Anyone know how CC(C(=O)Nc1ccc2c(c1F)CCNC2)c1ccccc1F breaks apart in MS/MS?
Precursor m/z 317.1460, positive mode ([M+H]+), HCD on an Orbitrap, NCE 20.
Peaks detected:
m=317.146 h=100
m=147.091 h=15
m=288.119 h=14
m=123.060 h=11
m=279.129 h=5
m=138.071 h=4
m=157.076 h=4
m=297.140 h=2
